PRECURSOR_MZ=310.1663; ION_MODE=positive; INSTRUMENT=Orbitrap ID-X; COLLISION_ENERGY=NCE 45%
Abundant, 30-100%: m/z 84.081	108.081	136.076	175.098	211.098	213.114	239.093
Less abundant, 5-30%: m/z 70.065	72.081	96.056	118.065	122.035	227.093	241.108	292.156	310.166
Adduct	[M+H]+
Neutral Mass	309.1590
Neutral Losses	C4H9N (pyrrolidine) to 239.093
Formula	C17H19N5O
Rdbe	11
Groups	tertiary amine; benzene ring; pyrrolidine; pyrimidine
Name	2-(3-METHYLPHENYL)-5-[(PYRROLIDIN-1-YL)METHYL]-4H,7H-[1,2,4]TRIAZOLO[1,5-A]PYRIMIDIN-7-ONE
Smiles	Cc1cccc(-c2nc3nc(CN4CCCC4)cc(=O)n3[nH]2)c1
